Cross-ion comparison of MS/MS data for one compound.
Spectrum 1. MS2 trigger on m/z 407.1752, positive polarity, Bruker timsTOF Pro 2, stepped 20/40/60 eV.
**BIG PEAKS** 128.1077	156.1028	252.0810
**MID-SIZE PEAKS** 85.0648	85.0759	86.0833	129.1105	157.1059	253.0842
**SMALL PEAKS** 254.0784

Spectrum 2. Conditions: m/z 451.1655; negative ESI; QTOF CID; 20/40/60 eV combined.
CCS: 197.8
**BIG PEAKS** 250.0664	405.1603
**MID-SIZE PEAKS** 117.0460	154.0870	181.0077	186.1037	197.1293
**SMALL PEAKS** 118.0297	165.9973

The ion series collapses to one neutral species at 406.1679 from 407.1752 as [M+H]+; 406.1673 from 451.1655 as [M+HCOO]-.
1. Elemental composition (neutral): C19H26N4O4S
2. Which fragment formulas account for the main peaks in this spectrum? from the [M+HCOO]- precursor, 405.1603 C19H25N4O4S-; 197.1293 C10H17N2O2-; 181.0077 C7H5N2O2S-; 154.0870 C8H12NO2-
3. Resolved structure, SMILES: CC(NC(=O)C(C)(C)C)C(=O)N1CCN(S(=O)(=O)c2ccc(C#N)cc2)CC1
